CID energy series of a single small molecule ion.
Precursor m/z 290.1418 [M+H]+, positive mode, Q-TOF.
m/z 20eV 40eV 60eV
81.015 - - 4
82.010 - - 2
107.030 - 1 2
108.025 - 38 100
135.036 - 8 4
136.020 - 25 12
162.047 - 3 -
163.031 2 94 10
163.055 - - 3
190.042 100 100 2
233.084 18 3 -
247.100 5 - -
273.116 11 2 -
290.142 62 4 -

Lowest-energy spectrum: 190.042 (C9H5FN3O+) on top. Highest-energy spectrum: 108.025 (C6H3FN+) on top.
- Deduce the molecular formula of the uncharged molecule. C14H16FN5O
- Give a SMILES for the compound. O=C(c1ccc(-n2cncn2)c(F)c1)N1CCNCC1C
